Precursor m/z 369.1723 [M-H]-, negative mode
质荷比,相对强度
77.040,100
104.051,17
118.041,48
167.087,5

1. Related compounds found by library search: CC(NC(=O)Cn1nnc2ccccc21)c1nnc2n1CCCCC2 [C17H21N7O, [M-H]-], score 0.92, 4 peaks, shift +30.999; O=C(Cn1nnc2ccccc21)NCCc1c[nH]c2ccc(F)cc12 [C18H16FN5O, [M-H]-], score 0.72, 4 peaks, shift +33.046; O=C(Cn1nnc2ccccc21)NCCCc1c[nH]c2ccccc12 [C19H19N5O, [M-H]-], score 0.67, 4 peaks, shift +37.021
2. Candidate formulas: C23H22N4O (+0.6 ppm), C20H31FOS2 (-1.2 ppm), C13H23FN10S (-4.4 ppm), C14H29Cl2FN6 (-5.1 ppm), C12H30N6O3S2 (-6.8 ppm); 63 CHNOPSFCl formulas within 10 ppm
3. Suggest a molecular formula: C23H22N4O
4. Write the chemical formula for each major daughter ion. 167.087 C13H11-; 118.041 C6H4N3-; 77.040 C6H5-
5. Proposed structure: O=C(Cn1nnc2ccccc21)NCCC(c1ccccc1)c1ccccc1
6. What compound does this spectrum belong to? 2-(1H-1,2,3-benzotriazol-1-yl)-N-(3,3-diphenylpropyl)acetamide
7. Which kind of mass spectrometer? Bruker timsTOF Pro 2
8. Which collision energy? 40 eV
9. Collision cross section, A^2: 193.4
